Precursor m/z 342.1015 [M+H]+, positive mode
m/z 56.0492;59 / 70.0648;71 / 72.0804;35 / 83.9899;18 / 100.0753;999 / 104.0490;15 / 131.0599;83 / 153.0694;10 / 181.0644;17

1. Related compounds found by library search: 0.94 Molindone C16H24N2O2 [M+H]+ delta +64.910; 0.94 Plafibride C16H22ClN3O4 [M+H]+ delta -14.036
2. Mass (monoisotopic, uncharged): 341.0946
3. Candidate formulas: C8H16F5N5O2S (-0.8 ppm), C16H15N5O2S (-1.2 ppm), C9H20F4N3O2PS (-2.3 ppm), C8H14ClF2N9O2 (+4.5 ppm); 38 CHNOPSFCl formulas within 5 ppm
4. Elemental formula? C16H15N5O2S
5. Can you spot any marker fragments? 100.0753 = methylene-morpholinium
6. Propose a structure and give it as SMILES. c1ccc2oc(-c3nn4c(CN5CCOCC5)nnc4s3)cc2c1
7. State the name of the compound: 6-(1-benzofuran-2-yl)-3-(morpholin-4-ylmethyl)[1,2,4]triazolo[3,4-b][1,3,4]thiadiazole
8. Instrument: Orbitrap ID-X
9. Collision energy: 60% (normalized)
